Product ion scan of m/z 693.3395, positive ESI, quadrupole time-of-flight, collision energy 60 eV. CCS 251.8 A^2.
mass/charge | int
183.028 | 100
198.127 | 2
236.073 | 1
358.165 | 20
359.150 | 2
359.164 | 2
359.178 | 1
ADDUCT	[2M+Na]+
FORMULA	C19H21N5O
FRAGMENTS	183.028 C7H4N4NaO+
SMILES	O=C(Nc1nnc2ccccn12)N1CCCC1CCc1ccccc1
